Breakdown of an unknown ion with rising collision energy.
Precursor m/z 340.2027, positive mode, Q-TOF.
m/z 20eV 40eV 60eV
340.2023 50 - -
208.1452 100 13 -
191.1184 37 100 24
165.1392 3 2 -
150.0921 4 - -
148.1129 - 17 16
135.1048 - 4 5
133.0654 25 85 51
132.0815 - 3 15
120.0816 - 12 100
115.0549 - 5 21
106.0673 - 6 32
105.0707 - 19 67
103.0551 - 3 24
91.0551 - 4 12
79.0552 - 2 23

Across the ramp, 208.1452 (C11H18N3O+) is the base peak at the low end and 120.0816 (C8H10N+) at the high end.
Adduct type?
[M+H]+
Which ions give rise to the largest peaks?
208.1452 C11H18N3O+, 191.1184 C11H15N2O+, 148.1129 C10H14N+, 133.0654 C9H9O+, 132.0815 C9H10N+, 120.0816 C8H10N+, 115.0549 C9H7+, 106.0673 C7H8N+
Molecular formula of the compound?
C20H25N3O2
Can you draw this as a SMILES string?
CC(C)C(CNC(=O)NC1c2ccccc2CC1O)c1cccnc1
Name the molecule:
3-[(1R,2S)-2-hydroxy-2,3-dihydro-1H-inden-1-yl]-1-[3-methyl-2-(pyridin-3-yl)butyl]urea
